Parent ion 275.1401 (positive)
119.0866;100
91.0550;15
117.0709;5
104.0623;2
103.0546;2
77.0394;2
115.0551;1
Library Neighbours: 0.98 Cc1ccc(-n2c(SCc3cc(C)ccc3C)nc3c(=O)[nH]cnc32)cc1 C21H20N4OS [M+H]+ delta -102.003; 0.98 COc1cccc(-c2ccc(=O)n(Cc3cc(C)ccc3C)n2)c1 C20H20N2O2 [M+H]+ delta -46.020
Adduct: [M+H]+
Formula: C15H18N2O3
Smiles: Cc1ccc(C)c(CN(C)Cc2nc(C(=O)O)co2)c1
Name: 2-({[(2,5-dimethylphenyl)methyl](methyl)amino}methyl)-1,3-oxazole-4-carboxylic acid
Instrument: Bruker timsTOF Pro 2
Collision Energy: 40 eV
Ccs: 163.8
